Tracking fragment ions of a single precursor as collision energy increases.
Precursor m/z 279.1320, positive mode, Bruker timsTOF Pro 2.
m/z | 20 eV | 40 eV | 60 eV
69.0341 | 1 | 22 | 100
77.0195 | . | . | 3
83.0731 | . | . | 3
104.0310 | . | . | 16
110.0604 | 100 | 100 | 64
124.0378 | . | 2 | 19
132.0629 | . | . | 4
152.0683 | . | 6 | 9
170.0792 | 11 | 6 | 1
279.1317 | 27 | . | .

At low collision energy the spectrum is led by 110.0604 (C6H8NO+); at high energy, 69.0341 (C4H5O+) takes over.
Adduct	[M+H]+
Formula	C12H17F3N2O2
Smiles	C1N(Cc2nc(C)oc2C)CCCC1(O)C(F)(F)F
Name	1-[(2,5-dimethyl-1,3-oxazol-4-yl)methyl]-3-(trifluoromethyl)piperidin-3-ol
